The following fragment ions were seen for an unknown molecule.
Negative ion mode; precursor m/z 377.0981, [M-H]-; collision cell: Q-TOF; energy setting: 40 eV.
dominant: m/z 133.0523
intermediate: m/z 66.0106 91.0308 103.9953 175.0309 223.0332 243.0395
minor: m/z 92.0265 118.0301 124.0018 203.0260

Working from [M-H]-: M = 377.0981 + 1.0073 = 378.1054 Da.
Taking C16H13F3N6O2 from the 152 candidates at 10 ppm (+0.4 ppm error, RDBE 12).
Fragment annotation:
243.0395 C10H6F3N2O2-, loss of C6H6N4
223.0332 C10H5F2N2O2-, loss of C6H7FN4
203.0260 C10H4FN2O2-, loss of C6H8F2N4
175.0309 C9H4FN2O-, loss of C7H8F2N4O
133.0523 C6H5N4-, loss of C10H7F3N2O2
103.9953 C3F2NO-, loss of C13H12FN5O
Matched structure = 7-methyl-N-{3-[(2,2,2-trifluoroethyl)carbamoyl]phenyl}-[1,2,4]triazolo[1,5-a]pyrimidine-2-carboxamide, C16H13F3N6O2, Cc1ccnc2nc(C(=O)Nc3cccc(C(=O)NCC(F)(F)F)c3)nn12
